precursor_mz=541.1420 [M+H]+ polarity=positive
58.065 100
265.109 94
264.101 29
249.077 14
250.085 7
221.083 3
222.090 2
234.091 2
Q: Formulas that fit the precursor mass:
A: C25H25ClN6O4S (+0.1 ppm), C22H29Cl2F3N4O2S (+1.3 ppm), C26H20F4N6OS (-1.5 ppm), C29H30FO3PS2 (-2.0 ppm), C16H31Cl2F5N4O4S (-3.0 ppm); 334 CHNOPSFCl formulas within 5 ppm
Q: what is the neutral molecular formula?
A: C25H25ClN6O4S
Q: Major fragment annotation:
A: 265.109 C15H13N4O+, 249.077 C14H9N4O+, 58.065 C3H8N+
Q: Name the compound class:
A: Organic acids and derivatives > Carboxylic acids and derivatives > Amino acids, peptides, and analogues
Q: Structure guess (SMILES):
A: COc1ccc(Cl)c(Nc2nc3ccccc3nc2NS(=O)(=O)c2cccc(NC(=O)C(C)(C)N)c2)c1
Q: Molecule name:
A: Pilaralisib
Q: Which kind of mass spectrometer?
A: Orbitrap ID-X
Q: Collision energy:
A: 60% (normalized)
